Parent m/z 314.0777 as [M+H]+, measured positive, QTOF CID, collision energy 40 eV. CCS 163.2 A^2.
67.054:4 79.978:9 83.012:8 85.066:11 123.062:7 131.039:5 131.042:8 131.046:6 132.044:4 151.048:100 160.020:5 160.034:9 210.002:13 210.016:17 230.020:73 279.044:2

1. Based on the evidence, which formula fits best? C10H14F3N3O3S
2. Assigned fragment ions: 230.020 C8H6F2N3OS+; 151.048 C5H6F3N2+; 85.066 C5H9O+; 79.978 H2NO2S+; 67.054 C5H7+
3. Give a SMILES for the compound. CC1(NS(=O)(=O)c2cnn(CC(F)(F)F)c2)CCOC1
